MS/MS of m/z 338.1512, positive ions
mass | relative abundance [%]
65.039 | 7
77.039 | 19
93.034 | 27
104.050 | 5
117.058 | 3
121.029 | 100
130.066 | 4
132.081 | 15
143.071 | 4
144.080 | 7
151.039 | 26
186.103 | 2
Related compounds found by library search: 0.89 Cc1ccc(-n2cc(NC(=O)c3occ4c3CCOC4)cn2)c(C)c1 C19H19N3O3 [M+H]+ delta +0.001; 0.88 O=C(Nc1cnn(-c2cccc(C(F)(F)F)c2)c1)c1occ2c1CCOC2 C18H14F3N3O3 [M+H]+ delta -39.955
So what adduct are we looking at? [M+H]+
Molecular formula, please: C19H19N3O3
Annotate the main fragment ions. 151.039 C8H7O3+, 121.029 C7H5O2+, 93.034 C6H5O+
Assigned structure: CCc1c(NC(=O)c2occ3c2CCOC3)cnn1-c1ccccc1
Which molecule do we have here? N-(5-ethyl-1-phenyl-1H-pyrazol-4-yl)-4H,6H,7H-furo[3,4-c]pyran-1-carboxamide
Instrument: Bruker timsTOF Pro 2
Energy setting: 60 eV
